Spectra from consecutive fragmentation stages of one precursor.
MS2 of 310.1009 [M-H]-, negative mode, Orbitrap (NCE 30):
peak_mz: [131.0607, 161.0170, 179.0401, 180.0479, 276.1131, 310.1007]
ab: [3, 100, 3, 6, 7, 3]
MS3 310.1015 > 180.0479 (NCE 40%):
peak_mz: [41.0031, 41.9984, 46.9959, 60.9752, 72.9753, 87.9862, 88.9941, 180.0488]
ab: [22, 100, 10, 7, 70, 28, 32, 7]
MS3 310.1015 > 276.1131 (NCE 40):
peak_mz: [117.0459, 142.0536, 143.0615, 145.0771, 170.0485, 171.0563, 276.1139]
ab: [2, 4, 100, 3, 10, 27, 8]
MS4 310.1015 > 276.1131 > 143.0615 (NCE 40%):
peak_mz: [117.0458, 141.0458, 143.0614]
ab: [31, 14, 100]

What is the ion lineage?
C17H16N3OS- -(C8H6N2)-> C9H10NOS-
C17H16N3OS- -(H2S)-> C17H14N3O-
FORMULA: C17H17N3OS
SMILES: O=C(CSCc1nc2ccccc2[nH]1)NCc1ccccc1
NAME: 2-[(1H-benzimidazol-2-ylmethyl)sulfanyl]-N-benzylacetamide
